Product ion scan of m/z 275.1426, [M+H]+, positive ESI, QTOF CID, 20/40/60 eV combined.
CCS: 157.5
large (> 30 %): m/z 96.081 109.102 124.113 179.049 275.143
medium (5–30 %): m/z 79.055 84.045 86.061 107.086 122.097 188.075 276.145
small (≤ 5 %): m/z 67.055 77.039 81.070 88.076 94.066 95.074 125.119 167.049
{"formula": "C12H22N2O3S", "rdbe": "3", "smiles": "O=S(=O)(N1CCOCC1)N1CCCC2CCCC21"}
